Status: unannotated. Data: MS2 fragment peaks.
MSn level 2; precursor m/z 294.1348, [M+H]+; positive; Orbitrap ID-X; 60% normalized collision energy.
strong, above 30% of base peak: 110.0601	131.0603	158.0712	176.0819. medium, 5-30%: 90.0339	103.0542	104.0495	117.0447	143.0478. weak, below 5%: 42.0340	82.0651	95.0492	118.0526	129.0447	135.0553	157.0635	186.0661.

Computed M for [M+H]+: 294.1348 - 1.0073 = 293.1275
Considering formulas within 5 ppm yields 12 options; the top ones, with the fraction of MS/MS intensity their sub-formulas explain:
C16H15N5O -0.5 ppm, 100%
C8H17ClFN9 -1.4 ppm, 44%
C15H19NO5 +4.1 ppm, 41%
C13H16FN5O2 -4.4 ppm, 100%
Equal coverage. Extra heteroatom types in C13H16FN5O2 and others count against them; C16H15N5O stands (-0.5 ppm, RDBE 12).
With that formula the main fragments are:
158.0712 C9H8N3+, loss of C7H8N2O
157.0635 C9H7N3+, loss of C7H9N2O
143.0478 C8H5N3+, loss of C8H11N2O
117.0447 C7H5N2+, loss of C9H11N3O
90.0339 C6H4N+, loss of C10H12N4O
Q: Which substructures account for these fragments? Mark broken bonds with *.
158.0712 *c1cncc(-c2cnn(C)c2)c1
157.0635 *c1cncc(-c2cnn(C)c2)c1
143.0478 *c1cncc(-c2cnn(*)c2)c1
90.0339 *c1ccnc(C)c1
Final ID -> Cc1cc(NC(=O)c2cncc(-c3cnn(C)c3)c2)ccn1 | C16H15N5O
